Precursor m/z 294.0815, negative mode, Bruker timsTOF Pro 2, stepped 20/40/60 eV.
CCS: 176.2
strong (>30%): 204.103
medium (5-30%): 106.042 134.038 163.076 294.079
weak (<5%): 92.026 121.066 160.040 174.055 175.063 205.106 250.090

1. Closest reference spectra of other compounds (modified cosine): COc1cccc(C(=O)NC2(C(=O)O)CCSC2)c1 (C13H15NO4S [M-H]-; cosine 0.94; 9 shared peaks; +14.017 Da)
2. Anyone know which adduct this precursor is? [M-H]-
3. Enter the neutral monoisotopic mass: 295.0878
4. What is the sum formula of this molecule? C14H17NO4S
5. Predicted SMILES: CCOc1ccc(C(=O)NC2(C(=O)O)CCSC2)cc1
